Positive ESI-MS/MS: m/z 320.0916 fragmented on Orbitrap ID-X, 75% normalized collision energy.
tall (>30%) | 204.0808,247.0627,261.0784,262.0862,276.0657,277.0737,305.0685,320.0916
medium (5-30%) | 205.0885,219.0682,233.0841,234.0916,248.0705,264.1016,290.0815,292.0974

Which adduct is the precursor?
[M]+
Top-ranked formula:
C19H14NO4+
NPClassifier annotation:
Alkaloids; Tyrosine alkaloids
SMILES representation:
c1c2c(cc3c1OCO3)-c1cc3cc4c(cc3c[n+]1CC2)OCO4
What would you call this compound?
Pseudocoptisine
Known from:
Thalictrum przewalskii
